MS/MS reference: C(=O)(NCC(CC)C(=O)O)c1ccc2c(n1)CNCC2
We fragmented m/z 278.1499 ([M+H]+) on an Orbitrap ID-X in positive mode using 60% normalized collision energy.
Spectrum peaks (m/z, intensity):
[133.0756,100]
[55.0540,79]
[151.0862,45]
[106.0647,15]
[179.0813,11]
[83.0488,8]
[79.0539,7]
[134.0596,7]
[116.0490,5]
[93.0569,5]
[132.0678,4]
[105.0695,4]
[53.0383,3]
[95.0487,2]
[118.0521,2]
[72.0440,2]
